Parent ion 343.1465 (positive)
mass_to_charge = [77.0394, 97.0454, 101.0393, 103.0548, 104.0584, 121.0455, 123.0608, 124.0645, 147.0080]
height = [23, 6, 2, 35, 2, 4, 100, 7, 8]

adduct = [M+H]+
neutral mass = 342.1380
candidate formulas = C19H19FN2O3 (+3.7 ppm), C11H23FN4O5S (+5.6 ppm), C16H20F6O (-7.6 ppm); 64 CHNOPSFCl formulas within 10 ppm
formula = C19H19FN2O3
fragments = 147.0080 C8H3O3+; 123.0608 C8H8F+; 97.0454 C6H6F+
rdbe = 11
smiles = C1(=O)NCCOc2ccc(C(=O)N(C)Cc3ccc(F)cc3C)cc21
instrument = Bruker timsTOF Pro 2
collision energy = 60 eV
